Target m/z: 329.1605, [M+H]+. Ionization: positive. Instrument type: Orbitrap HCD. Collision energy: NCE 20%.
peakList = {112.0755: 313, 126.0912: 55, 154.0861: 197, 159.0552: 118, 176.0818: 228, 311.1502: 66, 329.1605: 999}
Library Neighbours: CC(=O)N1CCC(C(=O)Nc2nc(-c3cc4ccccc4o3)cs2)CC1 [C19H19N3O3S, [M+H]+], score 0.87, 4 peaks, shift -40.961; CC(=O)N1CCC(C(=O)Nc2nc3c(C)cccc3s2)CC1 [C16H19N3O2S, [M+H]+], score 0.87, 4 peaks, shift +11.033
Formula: C17H20N4O3
Precursor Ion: C17H21N4O3+
Fragments: 311.1502 C17H19N4O2+; 176.0818 C9H10N3O+; 159.0552 C9H7N2O+; 154.0861 C8H12NO2+; 112.0755 C6H10NO+
Neutral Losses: H2O (water) to 311.1502
Smiles: CC(=O)N1CCC(C(=O)NCc2nccnc2-c2ccco2)CC1
